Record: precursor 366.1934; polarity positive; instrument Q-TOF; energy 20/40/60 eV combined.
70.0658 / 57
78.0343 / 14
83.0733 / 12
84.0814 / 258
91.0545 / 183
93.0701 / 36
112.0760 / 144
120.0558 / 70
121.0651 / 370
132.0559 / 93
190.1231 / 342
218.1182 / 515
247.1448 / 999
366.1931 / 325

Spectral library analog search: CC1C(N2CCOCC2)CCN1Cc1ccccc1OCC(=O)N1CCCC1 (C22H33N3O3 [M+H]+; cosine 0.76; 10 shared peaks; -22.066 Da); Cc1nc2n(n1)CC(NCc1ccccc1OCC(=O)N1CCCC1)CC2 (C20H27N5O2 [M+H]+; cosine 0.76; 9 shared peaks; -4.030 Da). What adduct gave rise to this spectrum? [M+H]+. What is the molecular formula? C20H23N5O2. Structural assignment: c1(CNCc2nnc3ccccn23)ccccc1OCC(=O)N1CCCC1.
